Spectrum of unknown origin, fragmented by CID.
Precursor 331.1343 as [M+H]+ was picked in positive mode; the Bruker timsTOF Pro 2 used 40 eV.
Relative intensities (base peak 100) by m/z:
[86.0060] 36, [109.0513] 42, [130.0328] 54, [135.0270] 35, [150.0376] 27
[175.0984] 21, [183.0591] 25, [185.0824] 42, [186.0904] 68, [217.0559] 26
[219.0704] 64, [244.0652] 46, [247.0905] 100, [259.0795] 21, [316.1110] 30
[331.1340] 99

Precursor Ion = C15H19N6OS+
Fragments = 316.1110 C14H16N6OS+, 247.0905 C13H15N2OS+, 244.0652 C11H10N5S+, 86.0060 C3H4NS+
Formula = C15H18N6OS
Smiles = Cc1cc(-c2csc(N3CCOCC3)n2)c(C)n1-c1ncn[nH]1
Name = 4-{4-[2,5-dimethyl-1-(1H-1,2,4-triazol-5-yl)-1H-pyrrol-3-yl]-1,3-thiazol-2-yl}morpholine
